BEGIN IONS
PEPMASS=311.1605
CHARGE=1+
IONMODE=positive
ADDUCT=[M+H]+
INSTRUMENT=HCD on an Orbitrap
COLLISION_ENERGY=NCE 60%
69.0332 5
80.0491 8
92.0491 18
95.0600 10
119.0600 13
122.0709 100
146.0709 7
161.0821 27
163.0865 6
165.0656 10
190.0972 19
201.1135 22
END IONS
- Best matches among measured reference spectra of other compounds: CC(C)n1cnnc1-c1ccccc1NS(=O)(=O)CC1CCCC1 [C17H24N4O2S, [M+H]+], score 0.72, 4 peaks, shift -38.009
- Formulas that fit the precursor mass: C11H18F4N6 (+1.0 ppm), C16H18N6O (-3.2 ppm), C18H21F3O (-4.0 ppm), C8H20ClFN10 (-4.1 ppm); 17 CHNOPSFCl formulas within 5 ppm
- Give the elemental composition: C16H18N6O
- IHD? 11
- functional_groups: amide; piperazine; pyrimidine
- SMILES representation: O=C(c1cc2c(nn1)CCC2)N1CCN(c2ncccn2)CC1
